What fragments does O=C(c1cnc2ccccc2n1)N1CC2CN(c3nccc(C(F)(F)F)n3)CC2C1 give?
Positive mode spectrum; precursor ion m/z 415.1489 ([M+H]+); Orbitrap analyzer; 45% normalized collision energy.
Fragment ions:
major [over 30%]: m/z 147.055
moderate [5 to 30%]: m/z 159.055, 131.060, 129.044, 44.049, 190.058, 175.050
minor [up to 5%]: m/z 145.076, 228.074, 415.150, 257.102, 242.090
